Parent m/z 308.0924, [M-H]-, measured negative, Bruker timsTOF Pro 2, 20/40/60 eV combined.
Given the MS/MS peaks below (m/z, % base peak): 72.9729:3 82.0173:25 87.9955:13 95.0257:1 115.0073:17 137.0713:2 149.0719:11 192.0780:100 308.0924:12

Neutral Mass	309.0993
Candidate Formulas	C16H17F2NOS (-0.7 ppm), C13H16ClN5O2 (+1.4 ppm), C11H17F6NS (+3.5 ppm), C12H21Cl2N3O2 (-4.5 ppm), C11H15ClF3N5 (+9.3 ppm); 47 CHNOPSFCl formulas within 10 ppm
Formula	C13H16ClN5O2
Smiles	Cn1ncc(Cl)c1C(=O)NC1CCCC1Oc1cn[nH]c1
